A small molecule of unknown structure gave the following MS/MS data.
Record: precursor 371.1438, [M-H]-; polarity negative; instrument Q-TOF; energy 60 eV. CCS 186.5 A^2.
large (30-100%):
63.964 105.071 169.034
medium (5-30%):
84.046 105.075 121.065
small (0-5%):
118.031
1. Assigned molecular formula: C20H24N2O3S
2. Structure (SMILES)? Cc1ccc(C)c(S(=O)(=O)NC(CN2CCCC2=O)c2ccccc2)c1
3. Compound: 2,5-dimethyl-N-[2-(2-oxopyrrolidin-1-yl)-1-phenylethyl]benzene-1-sulfonamide
